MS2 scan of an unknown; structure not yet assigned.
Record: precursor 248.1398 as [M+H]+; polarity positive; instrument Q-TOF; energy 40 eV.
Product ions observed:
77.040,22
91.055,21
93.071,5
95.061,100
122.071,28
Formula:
C13H17N3O2
SMILES:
C1C(NC(=O)c2ccncn2)C2(CCC2)C1OC
